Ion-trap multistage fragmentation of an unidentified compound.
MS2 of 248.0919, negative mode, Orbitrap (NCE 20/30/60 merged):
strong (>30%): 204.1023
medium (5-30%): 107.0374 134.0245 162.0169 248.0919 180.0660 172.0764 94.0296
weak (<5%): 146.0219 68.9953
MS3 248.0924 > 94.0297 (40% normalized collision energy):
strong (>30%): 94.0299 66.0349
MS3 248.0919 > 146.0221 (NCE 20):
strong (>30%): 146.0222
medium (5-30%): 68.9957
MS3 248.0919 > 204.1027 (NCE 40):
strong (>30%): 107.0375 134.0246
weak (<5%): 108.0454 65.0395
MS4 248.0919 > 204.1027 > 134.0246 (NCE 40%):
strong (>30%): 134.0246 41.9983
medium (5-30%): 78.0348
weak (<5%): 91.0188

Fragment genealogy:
C13H14NO4- -(C8H10O3)-> C5H4NO-
C13H14NO4- -(CO2)-> C12H14NO2- -(C5H10)-> C7H4NO2-
{"adduct": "[M-H]-", "formula": "C13H15NO4", "smiles": "COc1ccccc1N1CC(C(=O)O)CCC1=O"}
